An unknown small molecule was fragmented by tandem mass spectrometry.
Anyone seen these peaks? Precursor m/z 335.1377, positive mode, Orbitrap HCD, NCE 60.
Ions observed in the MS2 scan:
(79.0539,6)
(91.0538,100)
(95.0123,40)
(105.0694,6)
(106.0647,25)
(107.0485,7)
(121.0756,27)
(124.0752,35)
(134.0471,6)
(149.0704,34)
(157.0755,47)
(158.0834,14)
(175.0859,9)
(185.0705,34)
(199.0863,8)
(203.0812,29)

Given [M+H]+, one obtains M = 335.1377 - 1.0073 = 334.1304 Da.
33 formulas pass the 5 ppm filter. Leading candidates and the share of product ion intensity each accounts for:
C13H15FN8O2 +0.7 ppm, 100%
C14H19N6O2P -0.9 ppm, 100%
C20H18N2O3 -3.9 ppm, 100%
Result: C20H18N2O3 (-3.9 ppm, RDBE 13). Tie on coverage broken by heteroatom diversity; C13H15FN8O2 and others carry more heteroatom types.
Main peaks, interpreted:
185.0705 C11H9N2O+, loss of C9H10O2
157.0755 C10H9N2+, loss of C10H10O3
149.0704 C8H9N2O+, loss of C12H10O2
95.0123 C5H3O2+, loss of C15H16N2O
91.0538 C7H7+, loss of C13H12N2O3; benzyl/tropylium
Q: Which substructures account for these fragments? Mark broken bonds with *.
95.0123 *C(=O)c1ccco1
91.0538 *Cc1ccccc1
Structure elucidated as Cc1ccc(NC(=O)c2ccco2)cc1NC(=O)Cc1ccccc1; its formula is C20H18N2O3.
